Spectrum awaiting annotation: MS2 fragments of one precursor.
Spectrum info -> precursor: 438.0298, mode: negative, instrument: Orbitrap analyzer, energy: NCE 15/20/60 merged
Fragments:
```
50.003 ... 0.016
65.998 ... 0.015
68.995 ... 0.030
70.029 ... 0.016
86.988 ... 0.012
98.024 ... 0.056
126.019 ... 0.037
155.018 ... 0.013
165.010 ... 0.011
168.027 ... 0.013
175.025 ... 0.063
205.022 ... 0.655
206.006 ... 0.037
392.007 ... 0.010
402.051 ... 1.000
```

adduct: [M+Cl]-
neutral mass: 403.0603
precursor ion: C13H11ClF6N3O5-
fragments: 126.019 C5H4NO3-; 98.024 C4H4NO2-
formula: C13H11F6N3O5
rdbe: 7
groups: amide, alcohol, nitro, benzene ring, trifluoromethyl
name: Topilutamide
smiles: [N+](=O)([O-])c1ccc(NC(=O)C(C)(O)CNC(=O)C(F)(F)F)cc1C(F)(F)F
